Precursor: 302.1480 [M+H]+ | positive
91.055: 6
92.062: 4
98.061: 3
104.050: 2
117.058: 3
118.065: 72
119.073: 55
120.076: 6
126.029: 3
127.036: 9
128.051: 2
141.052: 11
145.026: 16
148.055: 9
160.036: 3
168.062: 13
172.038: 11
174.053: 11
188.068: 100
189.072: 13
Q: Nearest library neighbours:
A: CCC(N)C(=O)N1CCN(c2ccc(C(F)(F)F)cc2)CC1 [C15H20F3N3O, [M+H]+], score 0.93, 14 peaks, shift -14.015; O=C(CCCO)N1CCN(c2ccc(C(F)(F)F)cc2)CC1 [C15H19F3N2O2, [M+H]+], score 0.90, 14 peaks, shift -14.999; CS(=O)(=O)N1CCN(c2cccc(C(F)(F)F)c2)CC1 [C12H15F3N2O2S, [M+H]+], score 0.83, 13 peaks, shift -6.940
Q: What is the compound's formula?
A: C14H18F3N3O
Q: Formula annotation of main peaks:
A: 188.068 C9H9F3N+, 168.062 C9H8F2N+, 145.026 C7H4F3+, 119.073 C8H9N+, 118.065 C8H8N+
Q: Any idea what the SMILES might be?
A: c1(N2CCN(C(=O)C(C)N)CC2)ccc(C(F)(F)F)cc1
Q: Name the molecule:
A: 2-amino-1-{4-[4-(trifluoromethyl)phenyl]piperazin-1-yl}propan-1-one
Q: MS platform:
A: Bruker timsTOF Pro 2
Q: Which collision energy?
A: 60 eV
Q: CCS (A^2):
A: 167.8
